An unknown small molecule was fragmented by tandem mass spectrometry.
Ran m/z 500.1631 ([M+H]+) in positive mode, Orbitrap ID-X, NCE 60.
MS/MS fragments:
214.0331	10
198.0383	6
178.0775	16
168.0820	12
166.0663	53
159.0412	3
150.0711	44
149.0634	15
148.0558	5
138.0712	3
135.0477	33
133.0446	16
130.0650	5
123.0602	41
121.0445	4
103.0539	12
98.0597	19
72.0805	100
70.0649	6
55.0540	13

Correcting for [M+H]+, the parent compound comes out at 500.1631 - 1.0073 = 499.1558 Da.
Formula: C23H25F4N3O3S, +1.1 ppm, RDBE 11 (one of 192 candidates at 5 ppm).
What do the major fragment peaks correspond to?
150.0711 C9H9FN+, loss of C14H17F3N2O3S
133.0446 C9H6F+, loss of C14H20F3N3O3S
123.0602 C8H8F+, loss of C15H18F3N3O3S
103.0539 C8H7+, loss of C15H19F4N3O3S
98.0597 C5H8NO+, loss of C18H18F4N2O2S
72.0805 C4H10N+, loss of C19H16F4N2O3S
55.0540 C4H7+, loss of C19H19F4N3O3S
Portions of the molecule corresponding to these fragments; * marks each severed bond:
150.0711 *c1cc(F)c2c(c1)CCNC2
98.0597 *C(=O)N1CCCC1
72.0805 *N1CCCC1
55.0540 *CCCC*
Class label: Amino acids, peptides, and analogues
Here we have PFI-2, C23H25F4N3O3S, whose SMILES is O=C(C(Cc1cccc(C(F)(F)F)c1)NS(=O)(=O)c1cc(F)c2c(c1)CCNC2)N1CCCC1.
